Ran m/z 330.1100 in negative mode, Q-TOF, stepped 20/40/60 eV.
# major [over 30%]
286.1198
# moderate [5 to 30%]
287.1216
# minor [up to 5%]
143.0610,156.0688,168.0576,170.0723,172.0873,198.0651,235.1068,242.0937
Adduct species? [M-H]-. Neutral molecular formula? C16H17N3O5. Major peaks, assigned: 286.1198 C15H16N3O3-, 172.0873 C10H10N3-. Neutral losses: CO2 (carbon dioxide) to 286.1198. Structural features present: carboxylic acid; amide; benzene ring; pyrazole. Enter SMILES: O=C(O)c1ccn(-c2cccc(CNC(=O)C3COCCO3)c2)n1.
